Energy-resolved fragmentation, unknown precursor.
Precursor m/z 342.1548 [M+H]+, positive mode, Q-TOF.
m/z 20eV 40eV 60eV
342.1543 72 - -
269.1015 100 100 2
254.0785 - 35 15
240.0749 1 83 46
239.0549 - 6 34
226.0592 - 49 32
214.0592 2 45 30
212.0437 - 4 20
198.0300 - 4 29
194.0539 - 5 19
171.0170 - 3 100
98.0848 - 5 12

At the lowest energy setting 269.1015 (C12H12F3N4+) is the base peak; at the highest, 171.0170 (C7H2F3N2+) is.
FORMULA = C15H18F3N5O
SMILES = CCNC(=O)CN1CCN(c2nc(C(F)(F)F)ccc2C#N)CC1
